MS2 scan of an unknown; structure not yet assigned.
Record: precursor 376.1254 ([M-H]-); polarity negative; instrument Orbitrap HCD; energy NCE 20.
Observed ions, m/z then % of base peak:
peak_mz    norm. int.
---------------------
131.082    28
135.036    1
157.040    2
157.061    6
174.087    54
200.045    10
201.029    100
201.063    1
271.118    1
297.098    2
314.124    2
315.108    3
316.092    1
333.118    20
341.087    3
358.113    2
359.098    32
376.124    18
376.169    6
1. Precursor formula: C16H18N5O6-
2. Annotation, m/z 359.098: C16H15N4O6-
3. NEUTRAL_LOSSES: H3N (ammonia) to 359.098, CHNO (isocyanic acid) to 333.118
4. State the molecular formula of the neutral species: C16H19N5O6
5. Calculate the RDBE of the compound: 10
6. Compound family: Organic acids and derivatives / Carboxylic acids and derivatives
7. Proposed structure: NC(=O)NCCCC(NC(=O)Cn1c(=O)[nH]c2ccccc2c1=O)C(=O)O
